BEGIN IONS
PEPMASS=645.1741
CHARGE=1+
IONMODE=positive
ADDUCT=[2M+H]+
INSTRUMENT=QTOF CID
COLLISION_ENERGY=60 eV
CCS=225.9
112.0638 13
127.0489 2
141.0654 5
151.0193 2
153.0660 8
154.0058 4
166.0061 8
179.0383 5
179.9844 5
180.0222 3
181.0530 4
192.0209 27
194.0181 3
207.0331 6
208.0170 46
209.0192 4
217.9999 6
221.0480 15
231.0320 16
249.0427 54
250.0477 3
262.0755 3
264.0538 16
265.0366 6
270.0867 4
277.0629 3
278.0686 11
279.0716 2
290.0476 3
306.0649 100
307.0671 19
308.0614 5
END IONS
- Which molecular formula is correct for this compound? C14H15ClN4O3
- Precursor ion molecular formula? C28H31Cl2N8O6+
- Can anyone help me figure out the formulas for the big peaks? 306.0649 C14H13ClN3O3+, 264.0538 C12H11ClN3O2+, 249.0427 C12H10ClN2O2+, 166.0061 C8H5ClNO+, 154.0058 C7H5ClNO+, 153.0660 C7H9N2O2+
- What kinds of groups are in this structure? amide; aniline nitrogen; benzene ring; pyrimidine; aryl chloride
- Output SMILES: Cn1c(CNc2cc(Cl)ccc2C(N)=O)cc(=O)n(C)c1=O
